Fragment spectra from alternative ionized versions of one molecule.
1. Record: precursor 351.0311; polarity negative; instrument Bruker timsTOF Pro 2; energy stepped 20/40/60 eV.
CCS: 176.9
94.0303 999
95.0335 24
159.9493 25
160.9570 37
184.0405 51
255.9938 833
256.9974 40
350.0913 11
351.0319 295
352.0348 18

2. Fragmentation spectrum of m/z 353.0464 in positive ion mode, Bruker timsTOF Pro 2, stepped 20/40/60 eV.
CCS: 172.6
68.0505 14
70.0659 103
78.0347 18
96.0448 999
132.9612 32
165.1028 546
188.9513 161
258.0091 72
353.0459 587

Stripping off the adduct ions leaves 352.0384 from 351.0311 as [M-H]-, 352.0391 from 353.0464 as [M+H]+.
Formula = C16H14Cl2N2O3
Fragments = from the [M-H]- precursor, 255.9938 C11H8Cl2NO2-; 184.0405 C11H6NO2-; 160.9570 C6H3Cl2O-; 94.0303 C5H4NO-
Smiles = O=C(c1c(O)cc(Cl)cc1Cl)N1CCC(Oc2cccnc2)C1
